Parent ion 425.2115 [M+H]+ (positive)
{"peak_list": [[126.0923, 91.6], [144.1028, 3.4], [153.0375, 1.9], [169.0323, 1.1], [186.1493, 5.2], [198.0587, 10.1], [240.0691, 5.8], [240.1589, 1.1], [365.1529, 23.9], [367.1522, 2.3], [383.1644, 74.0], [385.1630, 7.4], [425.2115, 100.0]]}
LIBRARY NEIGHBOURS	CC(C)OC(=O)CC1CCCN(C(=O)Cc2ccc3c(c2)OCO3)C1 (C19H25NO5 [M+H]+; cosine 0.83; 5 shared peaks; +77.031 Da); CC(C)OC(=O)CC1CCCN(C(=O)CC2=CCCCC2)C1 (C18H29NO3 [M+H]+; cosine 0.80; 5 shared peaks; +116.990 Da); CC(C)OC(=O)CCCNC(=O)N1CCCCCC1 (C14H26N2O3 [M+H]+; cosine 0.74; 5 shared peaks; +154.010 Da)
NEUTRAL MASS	424.2032
CANDIDATE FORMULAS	C12H32ClF2N8O2P (0.0 ppm), C21H32N2O5S (+2.4 ppm), C23H33ClO5 (+6.1 ppm), C13H31F3N6O4S (-8.8 ppm); 125 CHNOPSFCl formulas within 10 ppm
FORMULA	C21H32N2O5S
FRAGMENTS	383.1644 C18H27N2O5S+; 365.1529 C18H25N2O4S+; 240.0691 C11H14NO3S+; 198.0587 C9H12NO2S+; 186.1493 C10H20NO2+; 144.1028 C7H14NO2+; 126.0923 C7H12NO+
SMILES	c1(S(=O)(=O)NCCC(=O)N2CCCC(CC(=O)OC(C)C)C2)cc(C)ccc1C
NAME	propan-2-yl 2-{1-[3-(2,5-dimethylbenzenesulfonamido)propanoyl]piperidin-3-yl}acetate
INSTRUMENT	Bruker timsTOF Pro 2
COLLISION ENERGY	20 eV
CCS	201.2
